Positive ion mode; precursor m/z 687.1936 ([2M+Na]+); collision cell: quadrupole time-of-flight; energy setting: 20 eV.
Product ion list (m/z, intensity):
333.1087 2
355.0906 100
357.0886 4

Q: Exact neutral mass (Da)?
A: 332.1006
Q: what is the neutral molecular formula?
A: C14H18F2N2O3S
